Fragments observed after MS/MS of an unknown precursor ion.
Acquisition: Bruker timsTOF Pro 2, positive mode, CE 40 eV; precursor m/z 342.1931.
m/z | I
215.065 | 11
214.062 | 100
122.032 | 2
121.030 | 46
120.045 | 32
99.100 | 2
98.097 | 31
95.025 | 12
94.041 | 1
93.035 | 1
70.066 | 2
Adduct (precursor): [M+H]+. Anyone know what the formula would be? C18H23N5O2. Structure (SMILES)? CN1CCCC(N(C)C(=O)c2ccc(NC(=O)c3cc[nH]n3)cc2)C1.
